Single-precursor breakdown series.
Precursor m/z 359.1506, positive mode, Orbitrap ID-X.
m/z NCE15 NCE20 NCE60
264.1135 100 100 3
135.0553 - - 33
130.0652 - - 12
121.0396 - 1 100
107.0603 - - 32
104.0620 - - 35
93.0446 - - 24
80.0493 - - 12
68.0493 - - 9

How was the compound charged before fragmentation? [M+H]+. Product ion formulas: 264.1135 C16H14N3O+; 130.0652 C9H8N+; 104.0620 C8H8+; 93.0446 C5H5N2+; 80.0493 C5H6N+. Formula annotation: C21H18N4O2. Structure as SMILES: Nc1ncccc1-c1cc(Cc2ccc(COc3ccccn3)cc2)no1.
